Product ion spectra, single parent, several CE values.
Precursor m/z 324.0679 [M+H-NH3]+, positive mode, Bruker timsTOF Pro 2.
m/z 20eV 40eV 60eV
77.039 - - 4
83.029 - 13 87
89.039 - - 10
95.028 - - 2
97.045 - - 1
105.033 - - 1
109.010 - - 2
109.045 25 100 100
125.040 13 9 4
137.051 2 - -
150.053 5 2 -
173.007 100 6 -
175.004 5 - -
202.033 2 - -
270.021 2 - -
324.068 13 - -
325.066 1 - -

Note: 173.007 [C7H6FO2S+] is the top peak at low CE, replaced by 109.045 [C7H6F+] once the energy is high.
Question: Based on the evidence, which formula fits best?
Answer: C13H16F4N2O2S
Question: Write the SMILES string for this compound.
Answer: Cc1cccc(S(=O)(=O)N2CC(N)CCC2C(F)(F)F)c1F
